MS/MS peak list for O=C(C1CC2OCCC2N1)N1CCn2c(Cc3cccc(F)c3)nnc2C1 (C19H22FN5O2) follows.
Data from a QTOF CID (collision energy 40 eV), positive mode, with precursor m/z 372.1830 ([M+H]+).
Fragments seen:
**Big peaks (over 30%)** 233.1206 [C12H14FN4+] 112.0767 [C6H10NO+] 94.0663
**Mid-size peaks (5 to 30%)** 261.1158 [C13H14FN4O+] 231.1052 [C12H12FN4+] 190.0788 [C10H9FN3+]
**Small peaks (up to 5%)** 372.1845 [C19H23FN5O2+] 178.0784 [C9H9FN3+] 95.0502 84.0819 [C5H10N+]
Collision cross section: 183.6
